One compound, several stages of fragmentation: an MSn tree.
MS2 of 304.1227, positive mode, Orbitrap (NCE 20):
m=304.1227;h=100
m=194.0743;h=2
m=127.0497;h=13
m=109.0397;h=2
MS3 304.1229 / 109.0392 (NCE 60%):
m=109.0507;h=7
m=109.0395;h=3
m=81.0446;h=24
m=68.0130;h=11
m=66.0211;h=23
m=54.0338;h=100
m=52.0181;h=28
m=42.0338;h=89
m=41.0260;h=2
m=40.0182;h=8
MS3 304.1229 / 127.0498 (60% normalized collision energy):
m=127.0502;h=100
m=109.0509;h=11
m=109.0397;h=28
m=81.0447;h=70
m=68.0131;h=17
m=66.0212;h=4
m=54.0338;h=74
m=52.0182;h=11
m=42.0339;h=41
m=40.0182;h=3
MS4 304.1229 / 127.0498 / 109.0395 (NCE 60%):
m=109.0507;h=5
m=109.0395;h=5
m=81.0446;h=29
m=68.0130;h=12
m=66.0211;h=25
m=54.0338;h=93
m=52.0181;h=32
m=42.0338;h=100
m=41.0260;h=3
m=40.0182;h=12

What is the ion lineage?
C14H18N5OS+, minus C9H13N3S gives C5H5N2O+
How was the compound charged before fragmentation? [M+H]+. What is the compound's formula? C14H17N5OS. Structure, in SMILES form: Cn1cnc(C(=O)N2CC3CN(c4nccs4)CC3C2)c1.
